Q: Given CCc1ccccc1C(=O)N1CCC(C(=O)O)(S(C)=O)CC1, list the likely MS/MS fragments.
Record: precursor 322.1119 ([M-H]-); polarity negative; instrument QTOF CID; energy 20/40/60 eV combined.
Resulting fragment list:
abundant	148.077; 278.122
less abundant	101.006; 214.123; 244.080; 258.112; 262.090
